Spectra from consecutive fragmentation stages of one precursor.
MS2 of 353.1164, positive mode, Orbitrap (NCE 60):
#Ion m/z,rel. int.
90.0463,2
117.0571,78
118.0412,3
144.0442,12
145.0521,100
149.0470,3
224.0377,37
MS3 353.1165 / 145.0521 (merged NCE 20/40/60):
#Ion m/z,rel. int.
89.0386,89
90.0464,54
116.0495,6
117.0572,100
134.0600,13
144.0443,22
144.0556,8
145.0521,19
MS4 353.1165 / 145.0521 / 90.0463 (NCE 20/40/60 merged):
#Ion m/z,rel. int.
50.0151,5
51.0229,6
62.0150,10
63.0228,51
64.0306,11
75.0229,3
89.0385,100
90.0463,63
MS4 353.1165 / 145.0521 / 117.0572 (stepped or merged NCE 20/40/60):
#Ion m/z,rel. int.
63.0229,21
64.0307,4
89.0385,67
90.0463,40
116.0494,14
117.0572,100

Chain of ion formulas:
C16H21N2O5S+, minus C7H14NO4S gives C9H7NO+, minus C2HNO gives C7H6+
C16H21N2O5S+, minus C7H14NO4S gives C9H7NO+, minus CO gives C8H7N+
Q: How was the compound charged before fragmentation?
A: [M+H]+
Q: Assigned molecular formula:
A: C16H20N2O5S
Q: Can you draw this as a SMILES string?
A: CS(=O)(=O)N1CCc2cc(C(=O)N3CCCC(C(=O)O)C3)ccc21
